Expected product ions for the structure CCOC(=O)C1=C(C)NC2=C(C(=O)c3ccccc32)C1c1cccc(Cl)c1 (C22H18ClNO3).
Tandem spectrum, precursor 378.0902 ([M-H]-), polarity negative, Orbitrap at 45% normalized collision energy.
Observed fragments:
major: m/z 317.0240 305.0603 266.0813 [C16H12NO3-] 194.0601 [C13H8NO-]
moderate: m/z 378.0893 [C22H17ClNO3-] 363.0662 [C21H14ClNO3-] 332.0475 [C20H11ClNO2-] 331.0397 [C20H10ClNO2-] 306.0679 [C19H13ClNO-] 304.0522 [C19H11ClNO-] 267.0891 [C16H13NO3-] 238.0497 [C14H8NO3-] 237.0416 [C14H7NO3-] 222.0914 [C15H12NO-] 211.0627 [C13H9NO2-] 196.0754 193.0522 171.0807 [C12H11O-] 111.0001 [C6H4Cl-]
